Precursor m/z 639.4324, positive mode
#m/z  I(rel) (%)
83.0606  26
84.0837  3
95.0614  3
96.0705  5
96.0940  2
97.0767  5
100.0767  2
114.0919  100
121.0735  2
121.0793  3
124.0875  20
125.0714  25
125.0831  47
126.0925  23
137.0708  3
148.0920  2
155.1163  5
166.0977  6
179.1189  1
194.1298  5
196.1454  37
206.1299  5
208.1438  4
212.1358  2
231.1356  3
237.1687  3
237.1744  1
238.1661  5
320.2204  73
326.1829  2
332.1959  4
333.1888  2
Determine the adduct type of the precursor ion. [2M+H]+. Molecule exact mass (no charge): 319.2121. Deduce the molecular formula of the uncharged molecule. C15H25N7O. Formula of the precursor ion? C30H51N14O2+. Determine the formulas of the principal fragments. 320.2204 C15H26N7O+, 125.0831 C5H9N4+, 114.0919 C6H12NO+. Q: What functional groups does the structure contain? secondary amine, tertiary amine, morpholine, imidazole. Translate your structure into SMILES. CCN1CCOC(CNCc2cnnn2C)C1c1cncn1C. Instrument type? Bruker timsTOF Pro 2. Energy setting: 60 eV. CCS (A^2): 249.0.
